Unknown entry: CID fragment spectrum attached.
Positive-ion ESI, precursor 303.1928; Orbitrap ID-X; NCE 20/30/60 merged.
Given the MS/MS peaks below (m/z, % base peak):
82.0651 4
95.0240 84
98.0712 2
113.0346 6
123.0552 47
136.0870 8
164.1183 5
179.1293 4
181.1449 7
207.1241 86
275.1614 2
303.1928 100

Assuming [M+H]+, subtracting the adduct gives 303.1928 - 1.0073 = 302.1855 Da for the neutral.
Within 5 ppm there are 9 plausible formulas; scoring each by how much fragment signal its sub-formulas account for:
C15H22N6O 0.0 ppm, 97%
C7H24ClFN10 -0.9 ppm, 41%
C12H23FN6O2 -3.7 ppm, 66%
C15H22N6O explains the most fragment signal, so it is taken as the formula (0.0 ppm, 8 rings plus double bonds).
Formulas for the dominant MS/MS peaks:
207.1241 C10H15N4O+, loss of C5H8N2
181.1449 C9H17N4+, loss of C6H6N2O
179.1293 C9H15N4+, loss of C6H8N2O
164.1183 C9H14N3+, loss of C6H9N3O
136.0870 C7H10N3+, loss of C8H13N3O
123.0552 C6H7N2O+, loss of C9H16N4
95.0240 C4H3N2O+, loss of C11H20N4
Substructures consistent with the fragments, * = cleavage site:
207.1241 *C(=O)N1CCC(c2nncn2CC)CC1
181.1449 *N1CCC(c2nncn2CC)CC1
179.1293 *N1CCC(c2nncn2CC)CC1
164.1183 *CCC(CC*)c1nncn1CC
Everything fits 1-(1-ETHYL-1H-PYRAZOLE-5-CARBONYL)-4-(4-ETHYL-4H-1,2,4-TRIAZOL-3-YL)PIPERIDINE, C15H22N6O, SMILES CCn1cnnc1C1CCN(C(=O)c2ccnn2CC)CC1.
